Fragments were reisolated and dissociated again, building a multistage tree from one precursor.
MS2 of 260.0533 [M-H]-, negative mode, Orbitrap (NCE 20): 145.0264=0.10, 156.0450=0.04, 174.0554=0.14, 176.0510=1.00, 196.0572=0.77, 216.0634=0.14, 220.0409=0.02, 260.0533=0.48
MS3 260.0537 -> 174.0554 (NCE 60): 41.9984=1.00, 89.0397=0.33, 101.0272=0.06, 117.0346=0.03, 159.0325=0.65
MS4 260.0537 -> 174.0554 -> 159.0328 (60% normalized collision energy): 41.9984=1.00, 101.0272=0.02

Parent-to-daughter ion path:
C11H9F3NO3- -(CHF3O)-> C10H8NO2- -(CH3)-> C9H5NO2-
{"formula": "C11H10F3NO3", "smiles": "CN(CC(=O)O)C(=O)c1cccc(C(F)(F)F)c1"}
